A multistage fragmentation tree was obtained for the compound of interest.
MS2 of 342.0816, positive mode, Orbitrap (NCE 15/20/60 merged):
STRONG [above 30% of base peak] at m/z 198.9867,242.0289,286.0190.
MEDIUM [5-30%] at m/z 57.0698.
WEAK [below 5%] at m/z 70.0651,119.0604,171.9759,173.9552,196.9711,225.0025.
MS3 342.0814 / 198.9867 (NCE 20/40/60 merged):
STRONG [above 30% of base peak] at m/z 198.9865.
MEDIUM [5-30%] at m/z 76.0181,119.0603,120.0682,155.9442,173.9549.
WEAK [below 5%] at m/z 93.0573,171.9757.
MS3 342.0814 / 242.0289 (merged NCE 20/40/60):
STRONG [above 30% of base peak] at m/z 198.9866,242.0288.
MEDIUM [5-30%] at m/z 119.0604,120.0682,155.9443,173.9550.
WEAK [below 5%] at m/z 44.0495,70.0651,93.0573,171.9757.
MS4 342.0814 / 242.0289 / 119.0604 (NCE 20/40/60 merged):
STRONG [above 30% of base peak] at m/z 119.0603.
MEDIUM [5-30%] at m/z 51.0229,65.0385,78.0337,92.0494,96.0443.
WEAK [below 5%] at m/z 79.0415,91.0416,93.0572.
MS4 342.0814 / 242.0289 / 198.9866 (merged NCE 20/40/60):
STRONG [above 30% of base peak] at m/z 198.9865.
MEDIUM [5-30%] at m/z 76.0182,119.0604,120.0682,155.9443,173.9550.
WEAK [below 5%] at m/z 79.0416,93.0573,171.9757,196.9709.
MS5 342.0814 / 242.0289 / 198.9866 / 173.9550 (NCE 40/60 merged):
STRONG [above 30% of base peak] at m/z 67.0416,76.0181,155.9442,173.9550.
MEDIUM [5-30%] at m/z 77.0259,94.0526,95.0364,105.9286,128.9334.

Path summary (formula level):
C14H21BrN3O2+, minus C7H13NO2 gives C7H8BrN2+
C14H21BrN3O2+, minus C5H8O2 gives C9H13BrN3+, minus C2H6BrN gives C7H7N2+
C14H21BrN3O2+, minus C5H8O2 gives C9H13BrN3+, minus C2H5N gives C7H8BrN2+
Q: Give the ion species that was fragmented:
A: [M+H]+
Q: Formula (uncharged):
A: C14H20BrN3O2
Q: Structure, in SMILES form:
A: CC(C)(C)OC(=O)N1CCN(c2ccc(Br)cn2)CC1
